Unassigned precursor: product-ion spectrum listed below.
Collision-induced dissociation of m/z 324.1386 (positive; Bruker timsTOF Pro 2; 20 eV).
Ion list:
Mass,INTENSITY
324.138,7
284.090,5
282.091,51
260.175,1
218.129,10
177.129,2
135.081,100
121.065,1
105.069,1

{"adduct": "[M+H]+", "neutral_losses": "C3H6 (propene) to 282.091", "formula": "C15H21N3O3S", "smiles": "COc1ccc(CCS(=O)(=O)c2nnc(C)n2C(C)C)cc1"}
